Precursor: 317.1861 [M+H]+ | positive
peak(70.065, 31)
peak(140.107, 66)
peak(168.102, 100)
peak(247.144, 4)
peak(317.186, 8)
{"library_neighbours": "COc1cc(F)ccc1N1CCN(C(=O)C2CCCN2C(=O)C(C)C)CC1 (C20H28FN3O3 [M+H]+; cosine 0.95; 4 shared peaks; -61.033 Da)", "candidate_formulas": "C18H24N2O3 (+0.4 ppm), C14H28F3O2P (+2.9 ppm), C15H25FN2O4 (-3.2 ppm); 14 CHNOPSFCl formulas within 5 ppm", "formula": "C18H24N2O3", "smiles": "CCCC(=O)N1CCCC1C(=O)NC1COc2ccccc2C1", "instrument": "Orbitrap ID-X", "collision_energy": "NCE 15"}
